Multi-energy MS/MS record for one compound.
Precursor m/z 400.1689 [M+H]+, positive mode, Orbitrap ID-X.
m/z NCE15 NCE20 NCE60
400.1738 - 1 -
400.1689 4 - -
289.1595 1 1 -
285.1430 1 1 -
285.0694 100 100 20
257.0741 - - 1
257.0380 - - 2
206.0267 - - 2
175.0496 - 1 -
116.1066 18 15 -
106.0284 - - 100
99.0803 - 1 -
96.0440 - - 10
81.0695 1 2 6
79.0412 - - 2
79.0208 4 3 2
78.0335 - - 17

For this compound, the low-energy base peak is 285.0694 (C15H13N2O2S+) and the high-energy base peak is 106.0284 (C6H4NO+).
1. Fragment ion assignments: 285.0694 C15H13N2O2S+; 116.1066 C6H14NO+; 106.0284 C6H4NO+; 96.0440 C5H6NO+; 78.0335 C5H4N+
2. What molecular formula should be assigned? C21H25N3O3S
3. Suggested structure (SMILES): O=C(Nc1sc2c(c1C(=O)NC1CCC(O)CC1)CCCC2)c1cccnc1
